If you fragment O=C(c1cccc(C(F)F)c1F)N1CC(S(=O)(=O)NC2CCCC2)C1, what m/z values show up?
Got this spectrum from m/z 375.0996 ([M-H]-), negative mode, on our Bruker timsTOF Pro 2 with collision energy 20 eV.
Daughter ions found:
# 5-30%
125.0207	148.0428
# above 30% of base peak
145.0270	311.1370	375.1009
CCS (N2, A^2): 202.2
